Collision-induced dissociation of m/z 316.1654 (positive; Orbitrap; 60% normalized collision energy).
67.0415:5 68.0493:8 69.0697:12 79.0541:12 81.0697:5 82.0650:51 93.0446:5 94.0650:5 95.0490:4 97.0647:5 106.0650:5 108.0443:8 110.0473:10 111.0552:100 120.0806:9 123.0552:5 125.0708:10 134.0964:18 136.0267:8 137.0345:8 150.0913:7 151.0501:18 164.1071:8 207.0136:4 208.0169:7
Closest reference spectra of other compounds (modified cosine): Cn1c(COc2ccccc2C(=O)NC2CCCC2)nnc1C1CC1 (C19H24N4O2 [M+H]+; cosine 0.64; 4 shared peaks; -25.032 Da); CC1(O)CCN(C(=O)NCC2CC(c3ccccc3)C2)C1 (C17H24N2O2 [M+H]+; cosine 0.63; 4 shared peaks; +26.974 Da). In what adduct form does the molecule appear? [M+H]+. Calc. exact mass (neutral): 315.1583. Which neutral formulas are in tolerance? C17H21N3O3 (-0.5 ppm), C12H21F4N3O2 (+3.6 ppm), C10H18FN9O2 (+4.4 ppm); 16 CHNOPSFCl formulas within 5 ppm. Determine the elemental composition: C17H21N3O3. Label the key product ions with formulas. 151.0501 C7H7N2O2+; 134.0964 C9H12N+; 125.0708 C6H9N2O+; 111.0552 C5H7N2O+; 110.0473 C5H6N2O+; 82.0650 C5H8N+; 79.0541 C6H7+; 69.0697 C5H9+. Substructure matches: amide; methoxy; pyridine. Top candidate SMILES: c1cnc(OC)c(NC(=O)CC2(n3cccc3)CCOCC2)c1. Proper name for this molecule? EiM08-38832.
